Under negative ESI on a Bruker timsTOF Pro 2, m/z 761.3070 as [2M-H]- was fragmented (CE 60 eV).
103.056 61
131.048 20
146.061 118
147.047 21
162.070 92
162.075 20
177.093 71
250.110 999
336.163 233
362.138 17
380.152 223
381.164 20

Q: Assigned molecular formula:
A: C22H23NO5
Q: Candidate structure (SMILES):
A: COc1cc2c(cc1OC)C(CC(=O)O)N(C(=O)C1Cc3ccccc31)CC2
